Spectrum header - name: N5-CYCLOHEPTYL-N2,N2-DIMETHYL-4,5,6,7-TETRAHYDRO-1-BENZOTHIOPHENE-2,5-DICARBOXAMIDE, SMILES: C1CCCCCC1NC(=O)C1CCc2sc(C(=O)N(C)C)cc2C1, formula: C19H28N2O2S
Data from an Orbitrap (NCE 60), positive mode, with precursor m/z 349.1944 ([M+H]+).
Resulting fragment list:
strong (>30%): 72.0441 [C3H6NO+] 208.0792 [C11H14NOS+]
medium (5-30%): 55.0540 [C4H7+] 163.0210 [C9H7OS+] 191.0161 [C10H7O2S+] 208.0429 [C10H10NO2S+]
weak (<5%): 97.1008 [C7H13+] 137.0417 [C8H9S+] 180.0841 [C10H14NS+] 304.1374 [C17H22NO2S+]
